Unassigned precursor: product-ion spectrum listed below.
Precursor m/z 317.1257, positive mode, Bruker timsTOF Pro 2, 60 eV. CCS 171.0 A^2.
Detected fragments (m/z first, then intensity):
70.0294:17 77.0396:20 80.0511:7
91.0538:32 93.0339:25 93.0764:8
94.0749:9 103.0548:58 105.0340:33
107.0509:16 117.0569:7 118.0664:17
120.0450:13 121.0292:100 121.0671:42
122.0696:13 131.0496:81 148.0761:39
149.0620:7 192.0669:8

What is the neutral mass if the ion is [M+H]+? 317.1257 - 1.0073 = 316.1184 Da.
Got 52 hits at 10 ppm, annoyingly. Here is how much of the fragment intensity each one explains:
C12H17FN4O5 +0.4 ppm, 91%
C15H16N4O4 +4.0 ppm, 91%
C12H20N4O4S -6.7 ppm, 91%
C9H17N8O3P +7.3 ppm, 93%
Parsimony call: C15H16N4O4 (+4.0 ppm, RDBE 10) beats C9H17N8O3P, which covers the fragments equally but needs more heteroatom kinds.
Explaining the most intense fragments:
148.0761 C9H10NO+, loss of C6H7N3O3
131.0496 C9H7O+, loss of C6H10N4O3
121.0671 C8H9O+, loss of C7H8N4O3
121.0292 C7H5O2+, loss of C8H12N4O2
105.0340 C7H5O+, loss of C8H12N4O3
103.0548 C8H7+, loss of C7H10N4O4
91.0538 C7H7+, loss of C8H10N4O4; benzyl/tropylium
The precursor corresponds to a C15H16N4O4 species with structure O=C(O)C1c2ccccc2OCCN1C(=O)CCn1ccnn1.
Stereoisomers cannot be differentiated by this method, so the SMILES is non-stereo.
